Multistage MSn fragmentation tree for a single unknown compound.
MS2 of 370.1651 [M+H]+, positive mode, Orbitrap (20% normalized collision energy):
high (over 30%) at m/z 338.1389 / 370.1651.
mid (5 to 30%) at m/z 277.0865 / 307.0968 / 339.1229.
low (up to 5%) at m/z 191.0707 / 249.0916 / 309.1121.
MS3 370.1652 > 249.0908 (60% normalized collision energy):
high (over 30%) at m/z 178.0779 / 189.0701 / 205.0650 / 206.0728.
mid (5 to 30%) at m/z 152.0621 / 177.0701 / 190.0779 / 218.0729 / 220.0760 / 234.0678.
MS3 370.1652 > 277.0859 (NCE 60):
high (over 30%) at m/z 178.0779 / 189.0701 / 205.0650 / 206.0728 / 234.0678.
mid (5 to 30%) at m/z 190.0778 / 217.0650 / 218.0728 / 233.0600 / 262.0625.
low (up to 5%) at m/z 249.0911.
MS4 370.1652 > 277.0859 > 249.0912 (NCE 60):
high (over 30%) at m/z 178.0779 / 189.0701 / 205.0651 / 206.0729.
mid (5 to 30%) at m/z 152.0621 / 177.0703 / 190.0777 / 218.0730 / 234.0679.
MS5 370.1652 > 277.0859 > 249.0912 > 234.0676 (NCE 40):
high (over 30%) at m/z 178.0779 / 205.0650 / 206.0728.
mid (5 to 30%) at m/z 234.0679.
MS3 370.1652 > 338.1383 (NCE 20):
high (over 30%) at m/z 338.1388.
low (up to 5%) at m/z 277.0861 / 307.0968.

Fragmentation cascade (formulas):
C21H24NO5+ -(C4H11NO3)-> C17H13O2+
C21H24NO5+ -(C3H11NO2)-> C18H13O3+ -(CO)-> C17H13O2+ -(CH3)-> C16H10O2+
C21H24NO5+ -(CH4O)-> C20H20NO4+
Q: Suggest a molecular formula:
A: C21H23NO5
Q: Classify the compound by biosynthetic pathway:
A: Alkaloids / Tyrosine alkaloids
Q: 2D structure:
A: COc1cc2c(cc1O)C1(OC)Cc3ccc4c(c3C1N(C)CC2)OCO4
Q: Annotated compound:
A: Fumaritridine
